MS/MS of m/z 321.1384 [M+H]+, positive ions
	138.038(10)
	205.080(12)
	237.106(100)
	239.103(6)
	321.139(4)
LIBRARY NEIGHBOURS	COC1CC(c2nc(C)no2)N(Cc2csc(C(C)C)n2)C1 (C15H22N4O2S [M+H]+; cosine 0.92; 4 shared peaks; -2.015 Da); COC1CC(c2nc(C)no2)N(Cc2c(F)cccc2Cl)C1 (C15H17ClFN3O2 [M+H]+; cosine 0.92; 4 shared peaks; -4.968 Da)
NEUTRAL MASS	320.1307
CANDIDATE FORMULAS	C15H20N4O2S (+1.3 ppm), C10H15F3N8O (-3.0 ppm), C16H21N2O3P (+6.7 ppm), C10H18F2N8S (-10.0 ppm); 49 CHNOPSFCl formulas within 10 ppm
FORMULA	C15H20N4O2S
PRECURSOR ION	C15H21N4O2S+
FRAGMENTS	237.106 C12H17N2OS+; 205.080 C11H13N2S+; 138.038 C7H8NS+
SMILES	COC1CC(c2nc(C)no2)N(Cc2csc(C3CC3)n2)C1
NAME	5-[(2R,4S)-1-[(2-cyclopropyl-1,3-thiazol-4-yl)methyl]-4-methoxypyrrolidin-2-yl]-3-methyl-1,2,4-oxadiazole
INSTRUMENT	Bruker timsTOF Pro 2
COLLISION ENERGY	20 eV
CCS	172.6
